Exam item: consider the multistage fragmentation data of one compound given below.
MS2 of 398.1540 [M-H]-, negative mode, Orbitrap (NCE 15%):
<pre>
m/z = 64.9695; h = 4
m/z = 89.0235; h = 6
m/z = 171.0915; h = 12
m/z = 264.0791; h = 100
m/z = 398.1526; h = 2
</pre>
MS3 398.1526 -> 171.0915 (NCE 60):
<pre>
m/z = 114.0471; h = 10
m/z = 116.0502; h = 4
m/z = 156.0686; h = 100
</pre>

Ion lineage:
C21H24N3O3S- -(C10H13NO3S)-> C11H11N2-
FORMULA: C21H25N3O3S
NAME: 2-(4-methoxyphenyl)-N-{2-[4-(1-methyl-1H-pyrazol-5-yl)phenyl]ethyl}ethane-1-sulfonamide
SMILES: COc1ccc(CCS(=O)(=O)NCCc2ccc(-c3ccnn3C)cc2)cc1
